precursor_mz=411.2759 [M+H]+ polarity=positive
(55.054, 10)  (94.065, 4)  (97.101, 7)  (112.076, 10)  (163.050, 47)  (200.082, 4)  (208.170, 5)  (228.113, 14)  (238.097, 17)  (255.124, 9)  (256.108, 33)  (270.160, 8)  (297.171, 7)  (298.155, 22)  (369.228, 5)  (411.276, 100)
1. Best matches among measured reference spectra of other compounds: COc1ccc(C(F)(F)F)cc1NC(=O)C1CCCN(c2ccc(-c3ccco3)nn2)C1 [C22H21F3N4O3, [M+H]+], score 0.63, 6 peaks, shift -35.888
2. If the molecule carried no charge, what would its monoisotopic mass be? 410.2682
3. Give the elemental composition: C24H34N4O2
4. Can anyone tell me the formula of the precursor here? C24H35N4O2+
5. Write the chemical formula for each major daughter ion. 298.155 C17H20N3O2+; 256.108 C14H14N3O2+; 238.097 C14H12N3O+; 228.113 C13H14N3O+; 112.076 C6H10NO+
6. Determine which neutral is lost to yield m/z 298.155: C7H15N
7. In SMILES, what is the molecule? N1(c2nc3ccccc3nc2OCCC)CCCC(C(=O)NC2CCCCC2C)C1
8. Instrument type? Orbitrap ID-X
9. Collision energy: stepped or merged NCE 20/45/60
